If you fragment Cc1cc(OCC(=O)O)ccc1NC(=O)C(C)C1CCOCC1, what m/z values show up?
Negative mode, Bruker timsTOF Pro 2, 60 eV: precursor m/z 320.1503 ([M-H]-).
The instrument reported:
Strong (over 30%): 121.054 [C7H7NO-] 134.025 [C7H4NO2-]. Medium (5 to 30%): 106.030 107.038 [C6H5NO-] 107.050 [C7H7O-] 148.039 [C8H6NO2-] 262.143 [C15H20NO3-]. Weak (up to 5%): 120.044 [C7H6NO-] 244.134 [C15H18NO2-].
CCS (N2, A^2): 181.8
